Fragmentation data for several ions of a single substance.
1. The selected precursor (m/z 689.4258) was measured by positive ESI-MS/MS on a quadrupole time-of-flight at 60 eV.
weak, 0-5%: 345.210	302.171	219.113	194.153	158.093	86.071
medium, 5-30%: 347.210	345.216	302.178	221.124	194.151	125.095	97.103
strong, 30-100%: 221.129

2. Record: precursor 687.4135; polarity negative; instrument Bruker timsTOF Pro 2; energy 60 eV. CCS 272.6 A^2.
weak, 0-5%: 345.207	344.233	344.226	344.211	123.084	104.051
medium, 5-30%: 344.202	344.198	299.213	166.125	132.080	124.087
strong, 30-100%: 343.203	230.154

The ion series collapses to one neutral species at 344.2093 from 689.4258 as [2M+H]+; 344.2104 from 687.4135 as [2M-H]-.
1. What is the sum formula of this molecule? C20H28N2O3
2. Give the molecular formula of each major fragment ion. from the [2M+H]+ precursor, 345.216 C20H29N2O3+; 221.129 C12H17N2O2+; 219.113 C12H15N2O2+; 125.095 C8H13O+; 97.103 C7H13+
3. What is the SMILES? C1CCC(CC(=O)N2CCN(Cc3ccc(C(=O)O)cc3)CC2)CC1
